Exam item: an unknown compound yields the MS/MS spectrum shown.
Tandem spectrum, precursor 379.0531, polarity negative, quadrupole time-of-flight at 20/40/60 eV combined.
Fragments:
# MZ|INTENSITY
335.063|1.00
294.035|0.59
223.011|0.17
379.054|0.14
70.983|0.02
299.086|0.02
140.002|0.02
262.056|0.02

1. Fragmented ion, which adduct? [M-H]-
2. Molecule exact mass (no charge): 380.0598
3. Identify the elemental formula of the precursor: C17H16ClN2O4S-
4. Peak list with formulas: 335.063 C16H16ClN2O2S-
5. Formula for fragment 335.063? C16H16ClN2O2S-
6. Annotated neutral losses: CO2 (carbon dioxide) to 335.063
7. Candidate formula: C17H17ClN2O4S
8. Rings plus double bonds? 10
9. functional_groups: carboxylic acid, amide, benzene ring, thiazole, aryl chloride
10. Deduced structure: O=C(O)c1csc(CNC(=O)C2(c3ccc(Cl)cc3)CCOCC2)n1
